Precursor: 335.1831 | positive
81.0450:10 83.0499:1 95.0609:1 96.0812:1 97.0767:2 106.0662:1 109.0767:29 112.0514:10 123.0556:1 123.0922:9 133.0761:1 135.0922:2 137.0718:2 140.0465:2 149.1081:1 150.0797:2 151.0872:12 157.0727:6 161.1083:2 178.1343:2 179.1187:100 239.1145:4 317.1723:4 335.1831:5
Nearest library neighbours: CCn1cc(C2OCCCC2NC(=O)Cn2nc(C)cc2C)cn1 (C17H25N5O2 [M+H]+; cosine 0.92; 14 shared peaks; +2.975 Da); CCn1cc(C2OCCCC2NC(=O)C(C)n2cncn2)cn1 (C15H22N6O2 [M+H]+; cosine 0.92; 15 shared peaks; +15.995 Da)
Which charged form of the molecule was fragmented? [M+H]+
Deduce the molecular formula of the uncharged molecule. C15H22N6O3
Major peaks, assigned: 179.1187 C10H15N2O+; 151.0872 C8H11N2O+; 112.0514 C4H6N3O+; 109.0767 C6H9N2+; 81.0450 C4H5N2+
Assigned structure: CCn1cc(C2OCCCC2NC(=O)Cn2ncn(C)c2=O)cn1
Instrument: Bruker timsTOF Pro 2
Collision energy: stepped 20/40/60 eV
CCS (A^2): 170.8
